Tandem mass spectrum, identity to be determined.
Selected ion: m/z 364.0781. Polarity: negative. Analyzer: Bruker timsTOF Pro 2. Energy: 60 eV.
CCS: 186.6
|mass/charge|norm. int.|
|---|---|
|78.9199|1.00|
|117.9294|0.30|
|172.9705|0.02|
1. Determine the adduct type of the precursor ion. [M-H]-
2. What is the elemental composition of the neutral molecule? C15H20BrN5O
3. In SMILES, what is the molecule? CCc1n[nH]c(C(=O)Nc2cc(C3CCCC3)nn2C)c1Br
